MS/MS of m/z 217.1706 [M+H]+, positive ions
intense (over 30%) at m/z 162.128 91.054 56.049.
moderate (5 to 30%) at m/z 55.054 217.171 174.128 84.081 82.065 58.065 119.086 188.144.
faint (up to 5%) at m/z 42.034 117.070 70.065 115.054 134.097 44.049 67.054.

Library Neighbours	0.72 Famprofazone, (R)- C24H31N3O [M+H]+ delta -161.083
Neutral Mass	216.1626
Formula	C14H20N2
Fragments	162.128 C11H16N+; 91.054 C7H7+; 56.049 C3H6N+
Diagnostic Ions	91.054 = benzyl/tropylium; 84.081 = tetrahydropyridinium (piperidine type)
Rdbe	6
Groups	secondary amine; benzene ring; piperidine
Smiles	c1ccc(C2CC2NC2CCNCC2)cc1
Name	GSK-LSD1
Instrument	Orbitrap ID-X
Collision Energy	stepped or merged NCE 15/20/60
